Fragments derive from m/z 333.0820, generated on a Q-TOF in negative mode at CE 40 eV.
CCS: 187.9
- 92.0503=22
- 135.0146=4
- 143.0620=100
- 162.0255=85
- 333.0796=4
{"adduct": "[M-H]-", "candidate_formulas": "C12H19ClF4N2S (-0.3 ppm), C18H14N4OS (+1.3 ppm), C23H11FN2 (-4.0 ppm), C10H21ClF2N4S2 (+8.5 ppm), C14H16F2O7 (+8.6 ppm); 91 CHNOPSFCl formulas within 10 ppm", "formula": "C18H14N4OS", "fragments": "162.0255 C8H6N2S-, 143.0620 C9H7N2-, 135.0146 C7H5NS-", "smiles": "N#Cc1c(NC(=O)c2ccn(-c3ccccc3)n2)sc2c1CCC2"}
